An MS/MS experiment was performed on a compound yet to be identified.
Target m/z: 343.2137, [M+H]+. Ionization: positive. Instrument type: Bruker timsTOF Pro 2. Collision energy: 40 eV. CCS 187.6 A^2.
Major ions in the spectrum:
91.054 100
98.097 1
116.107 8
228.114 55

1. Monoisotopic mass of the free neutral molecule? 342.2056
2. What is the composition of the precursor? C19H27N4O2+
3. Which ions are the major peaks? 228.114 C13H14N3O+, 116.107 C6H14NO+, 91.054 C7H7+
4. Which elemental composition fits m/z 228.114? C13H14N3O+
5. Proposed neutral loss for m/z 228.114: C6H13NO
6. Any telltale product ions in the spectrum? 91.054 = benzyl/tropylium
7. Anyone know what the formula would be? C19H26N4O2
8. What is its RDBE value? 9
9. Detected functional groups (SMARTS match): alcohol; urea; benzene ring; pyrrolidine; imidazole
10. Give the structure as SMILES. CC1CCN(C(=O)NCCc2nccn2Cc2ccccc2)C1CO
